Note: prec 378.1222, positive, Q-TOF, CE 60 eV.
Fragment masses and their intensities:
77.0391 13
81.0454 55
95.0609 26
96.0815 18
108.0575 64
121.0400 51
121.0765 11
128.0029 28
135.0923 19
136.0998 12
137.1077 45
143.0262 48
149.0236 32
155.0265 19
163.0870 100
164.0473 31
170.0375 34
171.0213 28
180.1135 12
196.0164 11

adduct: [M+H]+
formula: C18H20ClN3O4
smiles: COc1ccc(C(NC(=O)c2cnn3c2CC(C)CC3)C(=O)O)cc1Cl
name: 2-(3-chloro-4-methoxyphenyl)-2-({5-methyl-4H,5H,6H,7H-pyrazolo[1,5-a]pyridin-3-yl}formamido)acetic acid
